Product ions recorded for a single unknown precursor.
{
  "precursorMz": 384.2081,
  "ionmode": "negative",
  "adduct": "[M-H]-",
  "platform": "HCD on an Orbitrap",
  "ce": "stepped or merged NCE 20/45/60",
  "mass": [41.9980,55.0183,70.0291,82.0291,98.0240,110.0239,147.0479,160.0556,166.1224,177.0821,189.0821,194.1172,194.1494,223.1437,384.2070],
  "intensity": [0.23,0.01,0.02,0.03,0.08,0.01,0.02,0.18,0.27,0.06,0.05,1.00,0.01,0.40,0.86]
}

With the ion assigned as [M-H]-, the free molecule has mass 384.2081 + 1.0073 = 385.2154.
Exam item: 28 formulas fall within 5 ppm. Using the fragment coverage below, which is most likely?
C17H31N5O3S +1.6 ppm, 87%
C12H26F3N9O2 -2.0 ppm, 87%
C22H28FN3O2 -3.1 ppm, 99%
C13H30F2N7O2P -3.3 ppm, 89%
C11H32N9O2PS +4.3 ppm, 86%
In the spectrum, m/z 160.0556 is attributed to C10H7FN- from C22H28FN3O2, which C13H30F2N7O2P cannot reproduce.
Top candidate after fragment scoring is C22H28FN3O2 at -3.1 ppm with RDBE 10.
Interpretation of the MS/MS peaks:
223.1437 C12H19N2O2-, loss of C10H8FN
194.1172 C11H16NO2-, loss of C11H11FN2
189.0821 C11H10FN2-, loss of C11H17NO2
177.0821 C10H10FN2-, loss of C12H17NO2
166.1224 C10H16NO-, loss of C12H11FN2O
160.0556 C10H7FN-, loss of C12H20N2O2
98.0240 C4H4NO2-, loss of C18H23FN2
41.9980 CNO-, loss of C21H27FN2O; cyanate
Observed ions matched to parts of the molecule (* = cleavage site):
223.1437 *N1CC(C(=O)NC2CCCCCC2)CC1=O
194.1172 *C(=O)CC(*)C(=O)NC1CCCCCC1
189.0821 *CN(*)CCc1c[nH]c2ccc(F)cc12
177.0821 *N(*)CCc1c[nH]c2ccc(F)cc12
What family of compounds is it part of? Organoheterocyclic compounds > Indoles and derivatives > Indoles
With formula C22H28FN3O2, the structure that explains the spectrum is O=C(NC1CCCCCC1)C1CC(=O)N(CCc2c[nH]c3ccc(F)cc23)C1.
